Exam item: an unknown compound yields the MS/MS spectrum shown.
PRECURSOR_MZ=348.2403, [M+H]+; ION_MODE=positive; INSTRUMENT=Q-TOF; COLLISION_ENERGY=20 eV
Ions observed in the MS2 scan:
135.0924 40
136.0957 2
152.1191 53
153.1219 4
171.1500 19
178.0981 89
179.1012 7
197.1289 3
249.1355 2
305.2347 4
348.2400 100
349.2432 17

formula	C18H29N5O2
groups	amide, urea, imidazole
smiles	O=C(NCCC(=O)N1CCCCCC1)NCc1cn2c(n1)CCCC2
